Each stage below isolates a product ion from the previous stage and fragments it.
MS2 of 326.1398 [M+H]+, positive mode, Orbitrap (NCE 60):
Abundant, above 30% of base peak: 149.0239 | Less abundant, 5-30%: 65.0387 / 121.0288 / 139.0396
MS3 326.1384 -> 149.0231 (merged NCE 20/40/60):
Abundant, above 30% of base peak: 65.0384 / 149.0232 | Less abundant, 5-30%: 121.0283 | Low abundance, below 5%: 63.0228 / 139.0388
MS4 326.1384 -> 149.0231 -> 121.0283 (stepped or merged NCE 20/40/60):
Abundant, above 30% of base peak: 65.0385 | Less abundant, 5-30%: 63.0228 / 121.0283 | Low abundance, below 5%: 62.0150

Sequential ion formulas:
C19H20NO4+ -(C11H15NO)-> C8H5O3+ -(CO)-> C7H5O2+
{"formula": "C19H19NO4", "smiles": "O=C(NCC(O)(c1ccccc1)C1CC1)c1ccc2c(c1)OCO2"}
